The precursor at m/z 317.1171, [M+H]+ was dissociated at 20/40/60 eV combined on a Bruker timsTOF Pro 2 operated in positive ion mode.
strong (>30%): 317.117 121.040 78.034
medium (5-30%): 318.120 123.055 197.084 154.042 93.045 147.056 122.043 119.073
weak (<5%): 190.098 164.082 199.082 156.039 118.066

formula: C16H17ClN4O
smiles: n1ccc(N)c(C(=O)N2CCN(c3cccc(Cl)c3)CC2)c1
